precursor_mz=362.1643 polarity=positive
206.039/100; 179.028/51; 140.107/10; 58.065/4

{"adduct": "[M+H]+", "formula": "C17H23N5O2S", "fragments": "206.039 C9H8N3OS+, 140.107 C8H14NO+, 58.065 C3H8N+", "smiles": "CCc1csc(-n2cc(C(=O)N3CCC4OCCN(C)C4C3)cn2)n1", "instrument": "Orbitrap ID-X", "collision_energy": "NCE 45"}
